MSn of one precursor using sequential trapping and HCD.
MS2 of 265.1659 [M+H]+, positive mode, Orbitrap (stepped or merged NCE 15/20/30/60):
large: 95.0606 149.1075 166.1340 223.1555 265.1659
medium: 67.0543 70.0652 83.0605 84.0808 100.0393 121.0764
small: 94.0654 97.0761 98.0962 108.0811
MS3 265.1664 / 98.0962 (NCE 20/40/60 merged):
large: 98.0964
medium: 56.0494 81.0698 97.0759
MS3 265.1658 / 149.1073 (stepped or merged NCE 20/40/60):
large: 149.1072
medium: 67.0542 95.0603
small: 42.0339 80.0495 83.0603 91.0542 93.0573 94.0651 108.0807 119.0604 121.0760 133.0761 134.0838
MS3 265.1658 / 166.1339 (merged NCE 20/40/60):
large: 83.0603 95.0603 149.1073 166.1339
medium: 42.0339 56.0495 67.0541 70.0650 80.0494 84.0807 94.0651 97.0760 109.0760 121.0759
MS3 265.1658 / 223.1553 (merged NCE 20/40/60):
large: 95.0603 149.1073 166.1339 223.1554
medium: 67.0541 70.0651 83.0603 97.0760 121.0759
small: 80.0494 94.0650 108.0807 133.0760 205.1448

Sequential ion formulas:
C13H21N4O2+, minus C7H9N3O2 gives C6H12N+
C13H21N4O2+, minus C4H8N2O2 gives C9H13N2+
C13H21N4O2+, minus C4H5NO2 gives C9H16N3+
C13H21N4O2+, minus C2H2O gives C11H19N4O+
1. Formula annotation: C13H20N4O2
2. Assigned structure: N1(C(=O)CNC(C)=O)CCCCC1c1ccnn1C
